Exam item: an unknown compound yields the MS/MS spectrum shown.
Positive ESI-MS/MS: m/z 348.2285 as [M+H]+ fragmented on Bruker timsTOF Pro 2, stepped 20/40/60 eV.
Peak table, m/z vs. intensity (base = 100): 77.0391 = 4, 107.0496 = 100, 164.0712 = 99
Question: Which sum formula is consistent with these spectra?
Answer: C19H29N3O3
Question: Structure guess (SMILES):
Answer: CC(C)C(=O)N1CCC(NCc2ccc(OCC(N)=O)cc2)C(C)C1
